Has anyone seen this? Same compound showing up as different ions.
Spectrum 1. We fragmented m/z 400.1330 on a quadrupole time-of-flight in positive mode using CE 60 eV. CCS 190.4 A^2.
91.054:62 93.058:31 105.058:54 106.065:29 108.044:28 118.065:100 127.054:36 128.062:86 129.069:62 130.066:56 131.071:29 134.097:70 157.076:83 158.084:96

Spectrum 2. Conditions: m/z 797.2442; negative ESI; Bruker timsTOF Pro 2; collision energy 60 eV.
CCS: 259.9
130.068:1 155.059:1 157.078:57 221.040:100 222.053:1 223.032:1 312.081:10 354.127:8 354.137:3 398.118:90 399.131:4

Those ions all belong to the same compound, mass 399.1257 from 400.1330 as [M+H]+, 399.1257 from 797.2442 as [2M-H]-.
{"formula": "C20H21N3O4S", "fragments": "from the [2M-H]- precursor, 398.118 C20H20N3O4S-; 312.081 C16H14N3O2S-; 157.078 C10H9N2-", "smiles": "Cc1ccc(-n2cc(S(=O)(=O)Nc3ccc(C(C)(C)C(=O)O)cc3)cn2)cc1", "name": "2-methyl-2-{4-[1-(4-methylphenyl)-1H-pyrazole-4-sulfonamido]phenyl}propanoic acid"}
